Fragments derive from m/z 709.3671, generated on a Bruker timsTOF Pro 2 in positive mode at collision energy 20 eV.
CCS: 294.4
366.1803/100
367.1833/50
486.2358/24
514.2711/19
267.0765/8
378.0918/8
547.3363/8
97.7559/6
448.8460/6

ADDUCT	[2M+Na]+
FORMULA	C19H25N3O3
PRECURSOR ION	C38H50N6NaO6+
FRAGMENTS	267.0765 C15H11N2O3+
SMILES	n1(Cc2ccc(C)cc2)cccc(NC(=O)N(CCO)C(C)C)c1=O
